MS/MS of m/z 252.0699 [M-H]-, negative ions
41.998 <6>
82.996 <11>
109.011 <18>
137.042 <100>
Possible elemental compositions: C12H15NO3S (-0.3 ppm), C10H9F2N5O (-1.3 ppm), C13H8FN5 (+3.2 ppm), C9H13F2NO5 (+3.9 ppm), C9H16FNO4S (-4.9 ppm); 9 CHNOPSFCl formulas within 5 ppm
Determine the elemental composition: C12H15NO3S
Identify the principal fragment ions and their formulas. 137.042 C8H9S-; 109.011 C6H5S-; 82.996 C4H3S-
Connectivity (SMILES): CC(NC(=O)c1csc2c1CCCC2)C(=O)O
MS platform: Orbitrap ID-X
Energy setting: NCE 60
